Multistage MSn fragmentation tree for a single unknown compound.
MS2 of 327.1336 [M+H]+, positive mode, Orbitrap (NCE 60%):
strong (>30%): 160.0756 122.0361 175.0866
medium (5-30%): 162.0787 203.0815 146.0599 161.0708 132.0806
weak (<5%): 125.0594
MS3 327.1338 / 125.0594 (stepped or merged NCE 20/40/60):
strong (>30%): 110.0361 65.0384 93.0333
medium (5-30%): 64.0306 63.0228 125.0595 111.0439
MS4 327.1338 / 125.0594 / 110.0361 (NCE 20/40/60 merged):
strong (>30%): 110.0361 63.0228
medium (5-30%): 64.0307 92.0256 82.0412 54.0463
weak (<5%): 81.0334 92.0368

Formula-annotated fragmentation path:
C18H19N2O4+, minus C11H10N2O2 gives C7H9O2+, minus CH3 gives C6H6O2+
Write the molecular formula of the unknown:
C18H18N2O4
Putative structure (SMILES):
COc1ccccc1OCC(=O)Nc1ccc2c(c1)CC(=O)N2C
